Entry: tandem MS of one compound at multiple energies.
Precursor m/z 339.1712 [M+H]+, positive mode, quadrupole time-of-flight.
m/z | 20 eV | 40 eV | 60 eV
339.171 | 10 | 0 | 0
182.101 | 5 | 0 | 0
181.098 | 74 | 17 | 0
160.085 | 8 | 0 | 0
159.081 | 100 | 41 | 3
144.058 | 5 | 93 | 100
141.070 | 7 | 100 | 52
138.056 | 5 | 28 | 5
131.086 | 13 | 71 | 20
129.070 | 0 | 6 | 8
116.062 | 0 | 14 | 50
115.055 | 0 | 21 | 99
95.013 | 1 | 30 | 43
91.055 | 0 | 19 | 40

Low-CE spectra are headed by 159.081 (C11H11O+); high-CE spectra are headed by 144.058 (C10H8O+).
FRAGMENTS	181.098 C9H13N2O2+, 159.081 C11H11O+, 144.058 C10H8O+, 141.070 C11H9+, 138.056 C7H8NO2+, 131.086 C10H11+, 116.062 C9H8+, 115.055 C9H7+
FORMULA	C20H22N2O3
SMILES	Cc1ccccc1C1CC1C(=O)N1CCN(C(=O)c2ccco2)CC1
